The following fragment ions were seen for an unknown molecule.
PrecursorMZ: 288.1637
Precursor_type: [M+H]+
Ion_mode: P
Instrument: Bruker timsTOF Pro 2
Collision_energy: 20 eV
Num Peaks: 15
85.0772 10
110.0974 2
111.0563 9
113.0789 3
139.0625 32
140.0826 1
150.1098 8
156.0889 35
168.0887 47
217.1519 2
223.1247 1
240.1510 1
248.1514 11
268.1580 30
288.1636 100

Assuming [M+H]+, subtracting the adduct gives 288.1637 - 1.0073 = 287.1564 Da for the neutral.
How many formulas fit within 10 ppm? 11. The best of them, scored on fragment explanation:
C9H20F3N5O2 -1.7 ppm, 20%
C12H19F2N5O +2.3 ppm, 87%
C10H24F2N3O2P -3.5 ppm, 47%
On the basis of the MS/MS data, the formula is C12H19F2N5O (+2.3 ppm; 5 rings and double bonds).
Fragment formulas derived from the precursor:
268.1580 C12H19FN5O+, loss of hydrogen fluoride (FH)
248.1514 C12H18N5O+, loss of F2H2
168.0887 C6H10N5O+, loss of C6H10F2
156.0889 C5H10N5O+, loss of C7H10F2
150.1098 C7H14F2N+, loss of C5H6N4O
139.0625 C5H7N4O+, loss of C7H13F2N
111.0563 C5H7N2O+, loss of C7H13F2N3
85.0772 C4H9N2+, loss of C8H11F2N3O
Thus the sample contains 1-[(2,2-difluorocyclohexyl)methyl]-3-(1,5-dimethyl-1H-1,2,3-triazol-4-yl)urea (C12H19F2N5O), drawn as Cc1c(NC(=O)NCC2CCCCC2(F)F)nnn1C.
